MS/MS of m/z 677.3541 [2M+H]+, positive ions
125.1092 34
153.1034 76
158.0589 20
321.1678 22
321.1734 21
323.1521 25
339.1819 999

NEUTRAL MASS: 338.1743
FORMULA: C19H22N4O2
FRAGMENTS: 339.1819 C19H23N4O2+
SMILES: CC(C)(C)c1ncc(NC(=O)c2cccc(NC(=O)C3CC3)c2)cn1
INSTRUMENT: Bruker timsTOF Pro 2
COLLISION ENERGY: 60 eV
CCS: 264.4
